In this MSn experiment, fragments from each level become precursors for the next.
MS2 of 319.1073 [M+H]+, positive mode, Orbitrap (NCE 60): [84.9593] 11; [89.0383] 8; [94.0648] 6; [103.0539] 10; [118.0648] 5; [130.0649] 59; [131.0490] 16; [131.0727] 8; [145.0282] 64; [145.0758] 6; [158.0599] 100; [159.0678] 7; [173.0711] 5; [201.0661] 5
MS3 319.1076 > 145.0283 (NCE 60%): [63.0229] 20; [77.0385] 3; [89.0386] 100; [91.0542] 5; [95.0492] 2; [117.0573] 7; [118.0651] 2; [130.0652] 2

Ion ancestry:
C19H15N2O3+ -(C10H10N2O)-> C9H5O2+
{"formula": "C19H14N2O3", "smiles": "O=C(NCc1ccc(-c2ccco2)nc1)c1cc2ccccc2o1"}
